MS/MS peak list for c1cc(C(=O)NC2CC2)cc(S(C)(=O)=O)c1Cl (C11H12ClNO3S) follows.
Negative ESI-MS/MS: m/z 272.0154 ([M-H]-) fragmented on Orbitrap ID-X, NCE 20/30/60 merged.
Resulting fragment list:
above 30% of base peak: 78.986 [CH3O2S-]	188.978 [C7H6ClO2S-]	272.015 [C11H11ClNO3S-]
5-30%: 63.962 [O2S-]	82.029 [C4H4NO-]
below 5%: 41.998 [CNO-]	125.016	125.988	173.955 [C6H3ClO2S-]	202.993	242.976 [C9H6ClNO3S-]
